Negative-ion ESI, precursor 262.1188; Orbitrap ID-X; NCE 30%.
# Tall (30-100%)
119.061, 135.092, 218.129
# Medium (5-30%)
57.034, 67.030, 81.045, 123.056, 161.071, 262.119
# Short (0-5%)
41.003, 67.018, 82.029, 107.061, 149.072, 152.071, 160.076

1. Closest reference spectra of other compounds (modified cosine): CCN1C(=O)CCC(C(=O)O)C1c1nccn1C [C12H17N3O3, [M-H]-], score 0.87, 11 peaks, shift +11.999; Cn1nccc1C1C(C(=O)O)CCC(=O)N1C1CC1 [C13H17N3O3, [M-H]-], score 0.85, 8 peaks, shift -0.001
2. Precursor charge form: [M-H]-
3. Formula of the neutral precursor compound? C13H17N3O3
4. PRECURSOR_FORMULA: C13H16N3O3-
5. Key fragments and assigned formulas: 218.129 C12H16N3O-, 135.092 C8H11N2-, 119.061 C7H7N2-
6. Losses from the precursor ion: CO2 (carbon dioxide) to 218.129
7. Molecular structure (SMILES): c1ncc(C2C(C(=O)O)CCC(=O)N2C2CC2)n1C
